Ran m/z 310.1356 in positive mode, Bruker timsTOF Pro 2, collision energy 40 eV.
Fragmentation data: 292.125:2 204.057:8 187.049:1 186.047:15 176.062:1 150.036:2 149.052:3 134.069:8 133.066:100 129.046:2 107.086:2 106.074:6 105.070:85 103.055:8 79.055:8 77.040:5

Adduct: [M+H]+
Formula: C18H16FN3O
Name: N-[3-(2-fluorophenyl)-1H-pyrazol-4-yl]-3,5-dimethylbenzamide
Smiles: Cc1cc(C)cc(C(=O)Nc2c[nH]nc2-c2ccccc2F)c1
